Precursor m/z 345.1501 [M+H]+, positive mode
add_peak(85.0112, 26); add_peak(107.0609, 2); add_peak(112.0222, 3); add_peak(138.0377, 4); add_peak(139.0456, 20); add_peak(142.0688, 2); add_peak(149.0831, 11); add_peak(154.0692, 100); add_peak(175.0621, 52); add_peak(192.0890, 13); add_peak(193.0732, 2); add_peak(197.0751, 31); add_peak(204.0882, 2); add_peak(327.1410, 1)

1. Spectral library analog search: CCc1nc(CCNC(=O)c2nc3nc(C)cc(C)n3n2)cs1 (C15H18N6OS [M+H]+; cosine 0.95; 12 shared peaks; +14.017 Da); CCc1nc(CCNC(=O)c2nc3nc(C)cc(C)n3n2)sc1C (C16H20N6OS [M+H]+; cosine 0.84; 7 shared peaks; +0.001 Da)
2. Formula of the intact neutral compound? C16H20N6OS
3. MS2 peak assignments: 197.0751 C9H13N2OS+; 192.0890 C8H10N5O+; 175.0621 C8H7N4O+; 154.0692 C8H12NS+; 149.0831 C7H9N4+; 139.0456 C7H9NS+; 138.0377 C7H8NS+
4. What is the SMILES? Cc1cc(C)n2nc(C(=O)NCCc3csc(C(C)C)n3)nc2n1
5. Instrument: Bruker timsTOF Pro 2
6. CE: 40 eV
7. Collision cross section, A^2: 184.7
